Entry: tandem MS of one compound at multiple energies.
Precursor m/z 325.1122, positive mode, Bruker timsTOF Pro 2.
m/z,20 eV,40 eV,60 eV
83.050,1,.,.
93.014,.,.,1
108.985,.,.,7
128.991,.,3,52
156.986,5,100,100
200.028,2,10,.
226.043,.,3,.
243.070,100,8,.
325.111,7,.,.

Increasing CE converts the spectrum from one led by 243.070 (C11H13ClFN2O+) to one led by 156.986 (C7H3ClFO+).
ADDUCT	[M+H]+
FRAGMENTS	243.070 C11H13ClFN2O+; 156.986 C7H3ClFO+; 128.991 C6H3ClF+
FORMULA	C16H18ClFN2O2
SMILES	c1(C(=O)N2CCN(C(=O)C3CCC3)CC2)ccc(Cl)cc1F
